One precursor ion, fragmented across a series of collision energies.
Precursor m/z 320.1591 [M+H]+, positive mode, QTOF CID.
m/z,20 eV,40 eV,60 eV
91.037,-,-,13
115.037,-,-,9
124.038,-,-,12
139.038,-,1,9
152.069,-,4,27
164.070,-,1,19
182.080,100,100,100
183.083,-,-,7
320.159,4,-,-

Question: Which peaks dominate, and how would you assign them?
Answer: 182.080 C7H11F3NO+; 152.069 C6H9F3N+; 124.038 C4H5F3N+; 91.037 C4H5F2+
Question: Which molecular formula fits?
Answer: C14H20F3N3O2
Question: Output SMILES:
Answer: OC1(C(F)(F)F)CCCN(Cc2nc(C3CCCC3)no2)C1
